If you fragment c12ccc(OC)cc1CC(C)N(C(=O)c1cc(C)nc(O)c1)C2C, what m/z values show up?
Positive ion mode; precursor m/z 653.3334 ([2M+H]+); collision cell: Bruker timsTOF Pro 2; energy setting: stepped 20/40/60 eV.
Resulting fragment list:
Peak m/z,Relative intensity
327.170,100
190.123,13
110.061,11
136.039,5
179.082,5
Ion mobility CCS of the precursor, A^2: 253.5
